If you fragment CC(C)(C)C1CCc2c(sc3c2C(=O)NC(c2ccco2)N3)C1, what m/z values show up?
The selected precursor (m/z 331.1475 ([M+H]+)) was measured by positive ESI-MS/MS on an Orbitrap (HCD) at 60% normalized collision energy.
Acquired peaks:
# S 30-100%
202.0322 [C11H8NOS+]; 228.0480 [C13H10NOS+]; 286.1264 [C17H20NOS+]; 314.1212 [C18H20NO2S+]
# M 5-30%
57.0698 [C4H9+]; 186.0373 [C11H8NS+]; 188.0165 [C10H6NOS+]; 201.0244 [C11H7NOS+]; 216.0116 [C11H6NO2S+]; 229.0558 [C13H11NOS+]; 230.0273 [C12H8NO2S+]; 230.0636 [C13H12NOS+]; 256.0429 [C14H10NO2S+]
# W 0-5%
55.0542 [C4H7+]; 174.0373 [C10H8NS+]; 190.0322 [C10H8NOS+]; 214.0323 [C12H8NOS+]; 216.0481 [C12H10NOS+]; 236.1106 [C13H18NOS+]; 257.0507 [C14H11NO2S+]
